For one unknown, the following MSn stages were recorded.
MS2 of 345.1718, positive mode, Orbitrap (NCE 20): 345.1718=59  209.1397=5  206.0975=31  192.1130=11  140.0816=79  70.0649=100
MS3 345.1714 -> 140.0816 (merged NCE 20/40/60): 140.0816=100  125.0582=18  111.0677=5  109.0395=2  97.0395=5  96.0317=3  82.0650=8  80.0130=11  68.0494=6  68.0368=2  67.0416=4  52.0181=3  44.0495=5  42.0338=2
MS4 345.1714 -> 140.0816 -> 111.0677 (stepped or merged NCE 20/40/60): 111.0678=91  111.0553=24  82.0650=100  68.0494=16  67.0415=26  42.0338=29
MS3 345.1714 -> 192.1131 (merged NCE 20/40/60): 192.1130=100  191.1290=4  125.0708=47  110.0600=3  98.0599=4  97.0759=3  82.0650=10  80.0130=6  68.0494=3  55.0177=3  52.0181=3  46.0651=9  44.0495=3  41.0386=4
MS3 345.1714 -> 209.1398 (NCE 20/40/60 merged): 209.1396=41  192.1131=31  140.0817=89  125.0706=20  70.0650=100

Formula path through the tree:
C18H22FN4O2+ -(C12H12FNO)-> C6H10N3O+ -(HN2)-> C6H9NO+
C18H22FN4O2+ -(C8H8FNO)-> C10H14N3O+
C18H22FN4O2+ -(C8H5FO)-> C10H17N4O+
Question: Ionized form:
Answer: [M+H]+
Question: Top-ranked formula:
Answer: C18H21FN4O2
Question: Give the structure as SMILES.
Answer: CN(C)c1ccc(OC2CCN(C(=O)Cc3ccc(F)cc3)C2)nn1
